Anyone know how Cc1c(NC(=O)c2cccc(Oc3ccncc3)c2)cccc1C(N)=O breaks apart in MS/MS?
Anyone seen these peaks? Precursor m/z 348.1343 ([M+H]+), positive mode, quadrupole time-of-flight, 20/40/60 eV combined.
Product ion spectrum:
peak_mz	Height
77.036	2
115.053	3
142.061	3
142.066	6
154.066	2
160.039	2
170.060	24
171.068	33
197.073	3
198.056	23
303.112	14
304.107	3
331.107	31
348.135	100
Collision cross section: 178.1
